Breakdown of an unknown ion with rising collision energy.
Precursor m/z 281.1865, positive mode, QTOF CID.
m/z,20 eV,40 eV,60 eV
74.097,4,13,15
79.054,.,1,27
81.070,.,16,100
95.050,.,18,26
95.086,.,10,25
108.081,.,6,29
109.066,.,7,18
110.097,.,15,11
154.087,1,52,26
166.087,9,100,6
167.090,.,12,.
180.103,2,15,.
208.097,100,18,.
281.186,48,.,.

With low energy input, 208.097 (C11H14NO3+) is the prominent product ion; with high energy input, 81.070 (C6H9+) is.
ADDUCT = [M+H]+
FRAGMENTS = 208.097 C11H14NO3+, 180.103 C10H14NO2+, 166.087 C9H12NO2+, 154.087 C8H12NO2+, 110.097 C7H12N+, 109.066 C7H9O+, 108.081 C7H10N+, 95.086 C7H11+
FORMULA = C15H24N2O3
SMILES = CCN(CC)C(=O)CCN1C(=O)C2CCCCC2C1=O
